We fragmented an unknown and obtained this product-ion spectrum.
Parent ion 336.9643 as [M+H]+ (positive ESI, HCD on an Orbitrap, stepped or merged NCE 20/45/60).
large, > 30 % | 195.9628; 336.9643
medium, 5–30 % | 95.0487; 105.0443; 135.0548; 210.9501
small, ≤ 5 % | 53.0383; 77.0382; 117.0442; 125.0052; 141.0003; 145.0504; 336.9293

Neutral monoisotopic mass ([M+H]+): 336.9643 - 1.0073 = 335.9570 Da
The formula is C13H9BrN2O2S (+0.6 ppm, RDBE 10).
How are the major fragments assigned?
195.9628 C7H5BrN2+, loss of C6H5O2S
117.0442 C7H5N2+, loss of C6H5BrO2S
Parts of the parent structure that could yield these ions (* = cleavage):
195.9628 *n1ccc2cc(Br)cnc21
117.0442 *c1cnc2c(ccn2*)c1
Candidate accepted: O=S(=O)(c1ccccc1)n1ccc2cc(Br)cnc21, C13H9BrN2O2S.
